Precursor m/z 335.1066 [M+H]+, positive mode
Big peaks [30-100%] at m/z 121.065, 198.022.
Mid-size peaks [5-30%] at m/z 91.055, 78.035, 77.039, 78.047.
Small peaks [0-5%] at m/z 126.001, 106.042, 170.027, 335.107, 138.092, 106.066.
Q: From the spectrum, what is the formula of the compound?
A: C16H18N2O4S
Q: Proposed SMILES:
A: COc1cccc(CNC(=O)C(C)S(=O)(=O)c2ccccn2)c1
Q: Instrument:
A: Bruker timsTOF Pro 2
Q: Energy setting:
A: stepped 20/40/60 eV
Q: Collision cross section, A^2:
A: 178.4
